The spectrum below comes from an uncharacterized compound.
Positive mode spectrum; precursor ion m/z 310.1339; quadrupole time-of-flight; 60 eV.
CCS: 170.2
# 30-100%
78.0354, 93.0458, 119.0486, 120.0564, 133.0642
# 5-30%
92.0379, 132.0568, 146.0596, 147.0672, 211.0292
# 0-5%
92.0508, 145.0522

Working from [M+H]+: M = 310.1339 - 1.0073 = 309.1266 Da.
Neutral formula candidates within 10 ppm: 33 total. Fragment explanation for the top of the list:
C11H13F2N9 +1.4 ppm, 100%
C13H19N5O2S +2.2 ppm, 100%
C8H14F3N9O -2.3 ppm, 98%
C18H16FN3O -3.6 ppm, 98%
C15H20ClN3O2 +7.2 ppm, 98%
Spectrum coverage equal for C13H19N5O2S and C11H13F2N9. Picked C13H19N5O2S, +2.2 ppm, RDBE 7.
The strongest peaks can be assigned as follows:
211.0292 C7H7N4O2S+, loss of C6H13N
147.0672 C7H7N4+, loss of C6H13NO2S
145.0522 C7H5N4+, loss of C6H15NO2S
132.0568 C7H6N3+, loss of C6H14N2O2S
120.0564 C6H6N3+, loss of C7H14N2O2S
Q: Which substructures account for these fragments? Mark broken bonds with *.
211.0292 *S(=O)(=O)NCc1nnc2ccccn12
147.0672 *NCc1nnc2ccccn12
145.0522 *NCc1nnc2ccccn12
132.0568 *Cc1nnc2ccccn12
The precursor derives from (1-cyclopropylethyl)(methyl)[({[1,2,4]triazolo[4,3-a]pyridin-3-yl}methyl)sulfamoyl]amine (C13H19N5O2S), SMILES S(=O)(=O)(NCc1nnc2ccccn12)N(C)C(C)C1CC1.
FYI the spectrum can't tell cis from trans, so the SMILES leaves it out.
